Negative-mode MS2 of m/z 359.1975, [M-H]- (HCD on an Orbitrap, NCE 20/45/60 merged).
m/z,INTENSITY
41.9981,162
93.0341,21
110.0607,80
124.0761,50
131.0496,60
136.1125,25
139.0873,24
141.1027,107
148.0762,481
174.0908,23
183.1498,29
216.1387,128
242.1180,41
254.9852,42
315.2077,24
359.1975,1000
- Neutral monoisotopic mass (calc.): 360.2049
- Formula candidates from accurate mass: C18H30F2N2OS (+0.2 ppm), C20H28N2O4 (-0.4 ppm), C12H30ClFN6O3 (-1.2 ppm), C15H28F4N2O3 (+3.3 ppm), C23H27F3 (-4.7 ppm); 23 CHNOPSFCl formulas within 5 ppm
- Which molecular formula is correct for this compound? C20H28N2O4
- Which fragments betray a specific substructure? 41.9981 = cyanate
- Double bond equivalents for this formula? 8
- Key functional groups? carboxylic acid, amide, benzene ring, piperidine
- Report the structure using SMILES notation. C1CN(C(=O)CCc2ccc(C(=O)O)cc2)CCC1C(=O)N(C)C(C)C
